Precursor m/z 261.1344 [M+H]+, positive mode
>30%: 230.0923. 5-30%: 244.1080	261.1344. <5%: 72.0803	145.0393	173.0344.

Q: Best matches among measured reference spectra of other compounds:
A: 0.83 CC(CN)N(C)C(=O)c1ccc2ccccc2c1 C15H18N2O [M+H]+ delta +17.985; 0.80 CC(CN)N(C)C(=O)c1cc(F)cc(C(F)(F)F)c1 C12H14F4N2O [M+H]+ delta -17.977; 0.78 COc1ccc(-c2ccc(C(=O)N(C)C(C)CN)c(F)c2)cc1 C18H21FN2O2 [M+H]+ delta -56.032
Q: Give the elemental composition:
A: C13H16N4O2
Q: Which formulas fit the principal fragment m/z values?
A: 244.1080 C13H14N3O2+, 230.0923 C12H12N3O2+, 145.0393 C8H5N2O+
Q: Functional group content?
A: amide, secondary amine, pyridine
Q: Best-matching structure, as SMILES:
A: CNC(C)CNC(=O)c1cc(-c2ccccn2)no1
Q: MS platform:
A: Orbitrap ID-X
Q: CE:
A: NCE 20
